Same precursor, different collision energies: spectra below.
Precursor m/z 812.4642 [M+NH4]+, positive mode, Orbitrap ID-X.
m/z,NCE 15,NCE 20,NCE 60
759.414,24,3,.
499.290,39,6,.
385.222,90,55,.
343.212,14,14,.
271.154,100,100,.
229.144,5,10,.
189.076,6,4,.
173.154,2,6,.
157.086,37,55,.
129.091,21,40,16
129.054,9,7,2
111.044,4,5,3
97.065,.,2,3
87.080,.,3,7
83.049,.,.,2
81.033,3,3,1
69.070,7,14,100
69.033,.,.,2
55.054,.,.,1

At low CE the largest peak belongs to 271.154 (C14H23O5+); by high CE, 69.070 (C5H9+) is largest.
{"fragments": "759.414 C38H63O15+; 499.290 C26H43O9+; 385.222 C20H33O7+; 343.212 C18H31O6+; 271.154 C14H23O5+; 229.144 C12H21O4+; 157.086 C8H13O3+; 129.091 C7H13O2+", "formula": "C38H66O17", "class": "Carboxylic acids and derivatives / Hexacarboxylic acids and derivatives", "smiles": "CCC(C)C(OC(C)=O)C(=O)OC(C(=O)OC(C(=O)OC(C(=O)OC(C(=O)OCC(O)C(O)C(O)C(O)CO)C(C)CC)C(C)CC)C(C)CC)C(C)CC"}
